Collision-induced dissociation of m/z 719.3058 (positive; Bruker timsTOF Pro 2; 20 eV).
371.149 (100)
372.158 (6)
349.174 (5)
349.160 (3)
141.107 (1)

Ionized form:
[2M+Na]+
What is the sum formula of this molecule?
C20H20N4O2
